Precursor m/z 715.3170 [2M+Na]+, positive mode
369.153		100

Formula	C17H22N4O4
Fragments	369.153 C17H22N4NaO4+
Instrument	Bruker timsTOF Pro 2
Collision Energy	60 eV
Ccs	251.9
